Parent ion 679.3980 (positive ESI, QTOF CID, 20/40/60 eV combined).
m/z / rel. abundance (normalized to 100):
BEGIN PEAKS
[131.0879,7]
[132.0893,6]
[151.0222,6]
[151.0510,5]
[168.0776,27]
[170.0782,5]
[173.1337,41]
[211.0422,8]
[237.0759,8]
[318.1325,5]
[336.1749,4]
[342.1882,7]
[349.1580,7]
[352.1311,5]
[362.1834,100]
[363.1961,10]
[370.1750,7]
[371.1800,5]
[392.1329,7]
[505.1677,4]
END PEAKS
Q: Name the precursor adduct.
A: [2M+H]+
Q: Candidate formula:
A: C20H25N3O2
Q: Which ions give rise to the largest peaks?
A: 173.1337 C13H17+; 168.0776 C7H10N3O2+; 131.0879 C10H11+
Q: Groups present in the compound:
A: amide; benzene ring
Q: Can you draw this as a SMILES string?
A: Cc1n[nH]c(=O)c(C(=O)NC2CCCc3ccc(C(C)C)cc32)c1C
